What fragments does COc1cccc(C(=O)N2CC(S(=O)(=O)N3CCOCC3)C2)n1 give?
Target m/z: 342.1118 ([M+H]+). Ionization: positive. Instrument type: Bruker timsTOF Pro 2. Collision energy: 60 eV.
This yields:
- s 30-100%: 108.045 [C6H6NO+]	93.022 [C5H3NO+]
- m 5-30%: 100.077
- w 0-5%: 126.092	80.050 [C5H6N+]	98.098	126.055	94.066 [C6H8N+]
